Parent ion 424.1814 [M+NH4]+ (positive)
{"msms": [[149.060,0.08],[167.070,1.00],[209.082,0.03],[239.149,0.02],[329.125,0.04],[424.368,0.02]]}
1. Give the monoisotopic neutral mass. 406.1475
2. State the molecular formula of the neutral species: C17H26O11
3. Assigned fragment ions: 329.125 C15H21O8+, 209.082 C11H13O4+, 167.070 C9H11O3+, 149.060 C9H9O2+
4. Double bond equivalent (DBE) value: 5
5. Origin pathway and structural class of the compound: Terpenoids > Monoterpenoids
6. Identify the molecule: 8-O-Acetylharpagide
7. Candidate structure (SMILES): CC(=O)OC1(C)CC(O)C2(O)C=COC(OC3OC(CO)C(O)C(O)C3O)C12
8. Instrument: Orbitrap ID-X
9. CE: NCE 15
